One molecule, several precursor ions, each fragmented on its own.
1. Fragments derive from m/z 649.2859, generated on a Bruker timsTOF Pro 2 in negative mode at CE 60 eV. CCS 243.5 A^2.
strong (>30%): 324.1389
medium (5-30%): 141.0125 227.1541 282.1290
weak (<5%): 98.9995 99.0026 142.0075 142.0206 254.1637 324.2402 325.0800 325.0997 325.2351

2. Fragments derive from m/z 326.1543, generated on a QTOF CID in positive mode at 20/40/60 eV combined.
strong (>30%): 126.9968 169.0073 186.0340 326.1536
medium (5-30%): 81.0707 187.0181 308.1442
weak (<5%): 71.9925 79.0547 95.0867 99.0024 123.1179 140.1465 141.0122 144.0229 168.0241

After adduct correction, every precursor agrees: 325.1466 from 649.2859 as [2M-H]-; 325.1470 from 326.1543 as [M+H]+.
Formula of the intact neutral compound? C15H23N3O3S. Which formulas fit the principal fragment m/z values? from the [2M-H]- precursor, 324.1389 C15H22N3O3S-, 142.0075 C4H4N3OS-, 141.0125 C5H5N2OS-, 99.0026 C3H3N2S-. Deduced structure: CC(=O)Nc1nc(C(=O)NC(CCO)C2CCCCC2)cs1. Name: N-(1-cyclohexyl-3-hydroxypropyl)-2-acetamido-1,3-thiazole-4-carboxamide.
